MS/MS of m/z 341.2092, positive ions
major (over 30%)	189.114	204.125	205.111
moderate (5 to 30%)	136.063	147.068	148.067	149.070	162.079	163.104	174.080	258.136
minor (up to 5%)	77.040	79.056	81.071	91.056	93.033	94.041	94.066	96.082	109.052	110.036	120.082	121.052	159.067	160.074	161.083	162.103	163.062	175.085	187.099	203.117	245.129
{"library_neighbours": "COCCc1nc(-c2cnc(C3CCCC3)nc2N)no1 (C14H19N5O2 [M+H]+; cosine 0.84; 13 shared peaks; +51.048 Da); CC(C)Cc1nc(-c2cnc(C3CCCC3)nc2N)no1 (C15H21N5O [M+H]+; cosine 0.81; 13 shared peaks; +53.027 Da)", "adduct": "[M+H]+", "formula": "C18H24N6O", "fragments": "258.136 C13H16N5O+; 204.125 C10H14N5+; 189.114 C10H13N4+; 174.080 C8H8N5+; 162.103 C9H12N3+; 162.079 C7H8N5+; 149.070 C8H9N2O+; 136.063 C5H6N5+", "smiles": "n1cc(-c2noc(C3CC34CCNCC4)n2)c(N)nc1C1CCCC1", "name": "5-(5-{6-azaspiro[2.5]octan-1-yl}-1,2,4-oxadiazol-3-yl)-2-cyclopentylpyrimidin-4-amine", "instrument": "Bruker timsTOF Pro 2", "collision_energy": "60 eV", "ccs": "192.8"}
